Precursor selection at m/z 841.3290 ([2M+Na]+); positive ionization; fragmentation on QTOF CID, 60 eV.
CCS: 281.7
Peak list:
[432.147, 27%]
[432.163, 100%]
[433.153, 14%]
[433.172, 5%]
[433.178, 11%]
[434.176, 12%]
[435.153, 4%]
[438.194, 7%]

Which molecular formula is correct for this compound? C24H27NO3S
